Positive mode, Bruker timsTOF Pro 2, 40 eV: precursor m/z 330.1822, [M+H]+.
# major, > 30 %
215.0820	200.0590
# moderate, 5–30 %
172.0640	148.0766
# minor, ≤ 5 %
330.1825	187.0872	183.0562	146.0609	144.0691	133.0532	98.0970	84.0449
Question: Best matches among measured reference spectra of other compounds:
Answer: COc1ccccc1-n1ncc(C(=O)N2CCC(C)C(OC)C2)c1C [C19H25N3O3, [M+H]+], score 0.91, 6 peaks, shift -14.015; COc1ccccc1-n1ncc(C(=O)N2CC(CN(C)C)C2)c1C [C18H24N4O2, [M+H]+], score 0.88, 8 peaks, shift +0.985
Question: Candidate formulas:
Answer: C18H23N3O3 (+3.0 ppm), C12H24N7O2P (+6.1 ppm), C13H23F4N3O2 (+6.9 ppm); 34 CHNOPSFCl formulas within 10 ppm
Question: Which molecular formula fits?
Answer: C18H23N3O3
Question: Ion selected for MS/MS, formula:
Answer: C18H24N3O3+
Question: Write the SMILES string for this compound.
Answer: COc1ccccc1-n1ncc(C(=O)N2CC(C)OC(C)C2)c1C
